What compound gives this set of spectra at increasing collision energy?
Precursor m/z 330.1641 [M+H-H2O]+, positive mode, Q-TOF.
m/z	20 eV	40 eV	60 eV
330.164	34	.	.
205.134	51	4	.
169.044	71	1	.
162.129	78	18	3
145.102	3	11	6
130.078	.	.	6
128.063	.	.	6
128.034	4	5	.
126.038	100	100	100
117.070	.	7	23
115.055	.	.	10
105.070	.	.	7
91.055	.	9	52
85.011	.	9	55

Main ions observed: 169.044 C7H9N2OS+; 162.129 C11H16N+; 145.102 C11H13+; 117.070 C9H9+; 115.055 C9H7+; 91.055 C7H7+. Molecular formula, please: C18H25N3O2S. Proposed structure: CCN(CC)C(CNS(=O)(=O)c1cccnc1)Cc1ccccc1.
